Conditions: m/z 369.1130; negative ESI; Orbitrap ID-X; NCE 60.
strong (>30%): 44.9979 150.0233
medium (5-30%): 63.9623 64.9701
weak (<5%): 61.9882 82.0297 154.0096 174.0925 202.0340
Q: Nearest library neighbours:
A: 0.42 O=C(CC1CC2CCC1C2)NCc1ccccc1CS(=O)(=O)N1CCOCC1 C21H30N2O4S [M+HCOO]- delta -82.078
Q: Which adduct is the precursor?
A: [M+HCOO]-
Q: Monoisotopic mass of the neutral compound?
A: 324.1144
Q: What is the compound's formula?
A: C15H20N2O4S
Q: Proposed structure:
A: C1(NC(=O)c2cc(S(=O)(=O)N3CCOCC3)ccc2C)CC1
